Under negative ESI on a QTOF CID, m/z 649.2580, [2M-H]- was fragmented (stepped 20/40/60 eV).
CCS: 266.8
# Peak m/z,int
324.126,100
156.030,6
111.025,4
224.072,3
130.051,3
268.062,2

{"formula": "C16H20FNO5", "fragments": "324.126 C16H19FNO5-; 156.030 C6H6NO4-; 111.025 C6H4FO-", "smiles": "CC(C)(C)OC(=O)C1(NC(=O)c2ccc(O)c(F)c2)CCOC1", "name": "tert-butyl 3-(3-fluoro-4-hydroxybenzamido)oxolane-3-carboxylate"}
